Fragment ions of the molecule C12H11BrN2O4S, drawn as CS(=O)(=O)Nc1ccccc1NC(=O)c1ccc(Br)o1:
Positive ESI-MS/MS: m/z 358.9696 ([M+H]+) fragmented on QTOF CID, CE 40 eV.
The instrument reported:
262.982 999 C11H8BrN2O+
172.923 791 C5H2BrO2+
107.060 390 C6H7N2+
279.983 128
Ion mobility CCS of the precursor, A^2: 167.7
